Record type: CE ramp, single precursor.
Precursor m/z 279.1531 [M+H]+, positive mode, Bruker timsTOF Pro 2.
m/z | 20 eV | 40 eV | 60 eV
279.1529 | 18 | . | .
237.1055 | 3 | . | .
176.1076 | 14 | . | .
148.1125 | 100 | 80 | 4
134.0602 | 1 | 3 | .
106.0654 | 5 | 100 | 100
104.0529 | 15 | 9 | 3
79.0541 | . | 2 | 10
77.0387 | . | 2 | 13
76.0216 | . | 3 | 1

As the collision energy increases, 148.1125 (C10H14N+) gives way to 106.0654 (C7H8N+) as the dominant ion.
Question: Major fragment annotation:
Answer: 176.1076 C11H14NO+; 148.1125 C10H14N+; 106.0654 C7H8N+; 104.0529 C4H10NS+; 77.0387 C6H5+
Question: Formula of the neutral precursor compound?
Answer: C15H22N2OS
Question: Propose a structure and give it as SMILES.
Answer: CC(C)Nc1ccc(CC(=O)N2CCSCC2)cc1
